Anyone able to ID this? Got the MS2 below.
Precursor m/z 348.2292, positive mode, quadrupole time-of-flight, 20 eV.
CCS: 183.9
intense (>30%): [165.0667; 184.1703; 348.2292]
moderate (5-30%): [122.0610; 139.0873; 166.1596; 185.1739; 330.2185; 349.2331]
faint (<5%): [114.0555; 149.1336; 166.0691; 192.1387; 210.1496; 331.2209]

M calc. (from [M+H]+): 348.2292 - 1.0073 = 347.2219 Da
19 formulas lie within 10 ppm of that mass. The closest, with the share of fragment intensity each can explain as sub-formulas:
C12H29N9OS +1.0 ppm, 90%
C19H29N3O3 +3.0 ppm, 90%
C14H30ClN7O +5.4 ppm, 88%
C13H30N7O2P +5.9 ppm, 57%
C12H26FN9O2 +7.4 ppm, 57%
Coverage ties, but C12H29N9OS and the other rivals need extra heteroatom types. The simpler C19H29N3O3 is right (+3.0 ppm; RDBE 7).
Assign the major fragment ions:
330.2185 C19H28N3O2+, loss of water (H2O)
210.1496 C12H20NO2+, loss of C7H10N2O
184.1703 C11H22NO+, loss of C8H8N2O2
166.1596 C11H20N+, loss of C8H10N2O3
165.0667 C8H9N2O2+, loss of C11H21NO
139.0873 C7H11N2O+, loss of C12H19NO2
122.0610 C7H8NO+, loss of C12H22N2O2
Interpreted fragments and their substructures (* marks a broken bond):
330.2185 *C1CCC(C)CC1C1CCCN1C(=O)NCc1cccc(OC)n1
210.1496 *C(=O)N1CCCC1C1CC(C)CCC1O
184.1703 *N1CCCC1C1CC(C)CCC1O
166.1596 *C1CCC(C)CC1C1CCCN1*
All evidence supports C19H29N3O3 with the connectivity COc1cccc(CNC(=O)N2CCCC2C2CC(C)CCC2O)n1.
